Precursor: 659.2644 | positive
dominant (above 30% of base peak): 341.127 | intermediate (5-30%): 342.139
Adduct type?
[2M+Na]+
Mass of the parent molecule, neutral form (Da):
318.1380
What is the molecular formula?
C17H19FN2O3
Fragmentation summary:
341.127 C17H19FN2NaO3+
How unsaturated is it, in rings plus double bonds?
9
Instrument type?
Bruker timsTOF Pro 2
CE:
40 eV
Collision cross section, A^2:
244.1
